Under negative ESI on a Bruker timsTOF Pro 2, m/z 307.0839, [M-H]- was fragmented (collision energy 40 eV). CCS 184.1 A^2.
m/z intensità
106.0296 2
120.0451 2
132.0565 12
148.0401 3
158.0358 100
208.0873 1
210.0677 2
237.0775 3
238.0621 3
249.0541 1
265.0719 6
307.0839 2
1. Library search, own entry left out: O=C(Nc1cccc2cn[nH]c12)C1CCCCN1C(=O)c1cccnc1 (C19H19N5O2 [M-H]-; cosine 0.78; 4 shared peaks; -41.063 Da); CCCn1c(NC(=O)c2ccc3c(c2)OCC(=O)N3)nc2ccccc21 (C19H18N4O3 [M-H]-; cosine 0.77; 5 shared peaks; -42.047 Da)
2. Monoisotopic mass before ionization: 308.0909
3. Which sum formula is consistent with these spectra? C16H12N4O3
4. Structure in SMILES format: O=C1COc2cc(C(=O)Nc3nc4ccccc4[nH]3)ccc2N1
